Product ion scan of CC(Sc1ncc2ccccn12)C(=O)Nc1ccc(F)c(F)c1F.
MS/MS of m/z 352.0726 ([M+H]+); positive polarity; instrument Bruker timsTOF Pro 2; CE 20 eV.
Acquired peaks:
(149.017 0.51), (150.025 0.35) C7H6N2S+, (152.026 0.04), (205.044 0.47) C10H9N2OS+, (207.041 0.03), (352.073 1.00) C16H13F3N3OS+
